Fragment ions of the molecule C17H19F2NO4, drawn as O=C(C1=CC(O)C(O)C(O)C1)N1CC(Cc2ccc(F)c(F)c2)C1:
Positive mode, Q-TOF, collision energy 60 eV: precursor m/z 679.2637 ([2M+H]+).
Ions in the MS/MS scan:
+++ [>30%]: 167.0669	340.1354. ++ [5-30%]: 121.0275	139.0385	184.0937	304.1144.
CCS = 246.2
